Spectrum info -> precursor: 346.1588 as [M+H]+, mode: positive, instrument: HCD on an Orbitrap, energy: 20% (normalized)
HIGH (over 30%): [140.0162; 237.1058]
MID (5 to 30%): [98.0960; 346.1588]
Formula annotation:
C18H23N3O2S
Which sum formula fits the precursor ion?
C18H24N3O2S+
Major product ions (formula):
237.1058 C12H17N2OS+; 140.0162 C6H6NOS+; 98.0960 C6H12N+
Inferred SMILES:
C1CC(COc2ncccc2C)CCN1C(=O)c1sc(C)nc1C
Name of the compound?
2-{[1-(2,4-dimethyl-1,3-thiazole-5-carbonyl)piperidin-4-yl]methoxy}-3-methylpyridine
